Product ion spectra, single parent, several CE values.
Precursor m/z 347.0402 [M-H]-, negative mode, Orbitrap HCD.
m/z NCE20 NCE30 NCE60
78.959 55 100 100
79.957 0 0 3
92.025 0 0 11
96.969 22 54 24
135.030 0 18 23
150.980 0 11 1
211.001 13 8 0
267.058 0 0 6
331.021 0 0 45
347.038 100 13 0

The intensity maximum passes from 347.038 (C10H12N4O8P-) at low energy to 78.959 (O3P-) at high energy.
fragments: 331.021 C10H10N3O8P-; 211.001 C5H8O7P-; 150.980 C3H4O5P-; 96.969 H2O4P-; 78.959 O3P-
formula: C10H13N4O8P
class: Purine nucleotides / Purine ribonucleotides
smiles: O=c1nc[nH]c2c1ncn2C1OC(COP(=O)(O)O)C(O)C1O
name: IMP
reported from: Homo sapiens, Caenorhabditis elegans, Escherichia coli
